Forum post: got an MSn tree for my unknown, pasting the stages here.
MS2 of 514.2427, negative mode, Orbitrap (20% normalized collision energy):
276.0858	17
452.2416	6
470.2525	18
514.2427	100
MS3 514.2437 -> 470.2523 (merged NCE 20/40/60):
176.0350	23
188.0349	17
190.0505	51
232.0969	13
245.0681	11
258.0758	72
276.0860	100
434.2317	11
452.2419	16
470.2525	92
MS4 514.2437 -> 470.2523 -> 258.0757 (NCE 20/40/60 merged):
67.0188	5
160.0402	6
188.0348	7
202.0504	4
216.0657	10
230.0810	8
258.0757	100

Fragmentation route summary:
C28H36NO8- -(CO2)-> C27H36NO6- -(C13H24O2)-> C14H12NO4-
1. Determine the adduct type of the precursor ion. [M-H]-
2. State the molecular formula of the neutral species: C28H37NO8
3. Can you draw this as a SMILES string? CC(C)=CCCC(C)=CCCC1(C)Oc2c(c(O)cc3c2CN(C(CCC(=O)O)C(=O)O)C3=O)CC1O
